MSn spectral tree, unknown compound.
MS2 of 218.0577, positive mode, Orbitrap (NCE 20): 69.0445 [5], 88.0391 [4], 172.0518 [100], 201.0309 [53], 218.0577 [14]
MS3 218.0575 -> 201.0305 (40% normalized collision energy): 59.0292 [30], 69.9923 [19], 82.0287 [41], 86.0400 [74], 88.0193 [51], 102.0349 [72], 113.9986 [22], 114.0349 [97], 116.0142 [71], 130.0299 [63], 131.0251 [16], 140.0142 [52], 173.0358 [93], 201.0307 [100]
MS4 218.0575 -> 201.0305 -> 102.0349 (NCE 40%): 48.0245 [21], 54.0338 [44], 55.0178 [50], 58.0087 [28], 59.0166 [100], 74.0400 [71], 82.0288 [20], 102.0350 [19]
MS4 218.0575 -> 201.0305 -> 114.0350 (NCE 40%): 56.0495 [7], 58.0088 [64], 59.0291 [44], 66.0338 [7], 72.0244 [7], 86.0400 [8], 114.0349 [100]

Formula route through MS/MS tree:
C7H9FN3O4+ -(H3N)-> C7H6FN2O4+
Precursor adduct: [M+H]+
State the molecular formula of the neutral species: C7H8FN3O4
Chemical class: Carboxylic acids and derivatives / Amino acids, peptides, and analogues
Annotated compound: (S)-(-)-5-fluorowillardiine
What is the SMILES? NC(Cn1cc(F)c(=O)[nH]c1=O)C(=O)O
